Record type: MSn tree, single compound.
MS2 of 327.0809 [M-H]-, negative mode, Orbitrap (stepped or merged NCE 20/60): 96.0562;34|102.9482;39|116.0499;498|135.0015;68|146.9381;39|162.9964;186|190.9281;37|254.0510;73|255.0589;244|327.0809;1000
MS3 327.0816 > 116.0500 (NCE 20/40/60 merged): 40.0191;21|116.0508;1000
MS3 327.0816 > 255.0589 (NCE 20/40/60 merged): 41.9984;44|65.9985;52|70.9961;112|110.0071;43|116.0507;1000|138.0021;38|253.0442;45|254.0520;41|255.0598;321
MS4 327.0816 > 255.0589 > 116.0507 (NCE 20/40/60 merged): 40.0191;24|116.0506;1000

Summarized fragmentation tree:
C17H15N2O3S- -(C3H4O2)-> C14H11N2OS-
formula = C17H16N2O3S
name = ethyl 2-benzyl-5-methyl-4-oxo-3,4-dihydrothieno[2,3-d]pyrimidine-6-carboxylate
smiles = CCOC(=O)c1sc2nc(Cc3ccccc3)[nH]c(=O)c2c1C
